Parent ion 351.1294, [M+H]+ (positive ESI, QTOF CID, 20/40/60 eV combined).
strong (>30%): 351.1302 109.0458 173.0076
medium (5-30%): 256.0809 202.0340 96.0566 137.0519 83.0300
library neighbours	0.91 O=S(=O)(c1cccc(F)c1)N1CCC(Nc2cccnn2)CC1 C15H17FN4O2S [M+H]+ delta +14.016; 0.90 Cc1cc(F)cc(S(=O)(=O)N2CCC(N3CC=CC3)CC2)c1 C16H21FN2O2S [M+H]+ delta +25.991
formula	C16H19FN4O2S
smiles	Cc1cccc(F)c1S(=O)(=O)N1CCC(Nc2cccnn2)CC1
